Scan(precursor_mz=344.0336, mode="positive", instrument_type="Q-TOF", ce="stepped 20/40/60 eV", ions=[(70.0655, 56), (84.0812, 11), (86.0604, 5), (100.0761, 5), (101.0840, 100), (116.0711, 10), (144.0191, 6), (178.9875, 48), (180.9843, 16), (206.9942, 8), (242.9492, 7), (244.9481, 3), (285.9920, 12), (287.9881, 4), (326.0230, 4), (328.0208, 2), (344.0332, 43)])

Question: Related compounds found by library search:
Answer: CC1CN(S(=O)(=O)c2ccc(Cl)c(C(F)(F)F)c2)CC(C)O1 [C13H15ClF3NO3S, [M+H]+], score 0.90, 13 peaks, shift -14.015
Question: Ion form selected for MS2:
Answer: [M+H]+
Question: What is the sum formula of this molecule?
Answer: C12H13ClF3NO3S
Question: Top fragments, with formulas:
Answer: 285.9920 C9H8ClF3NO2S+; 242.9492 C7H3ClF3O2S+; 178.9875 C7H3ClF3+; 101.0840 C5H11NO+; 100.0761 C5H10NO+; 86.0604 C4H8NO+; 84.0812 C5H10N+; 70.0655 C4H8N+
Question: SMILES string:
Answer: CC1CN(S(=O)(=O)c2ccc(Cl)c(C(F)(F)F)c2)CCO1
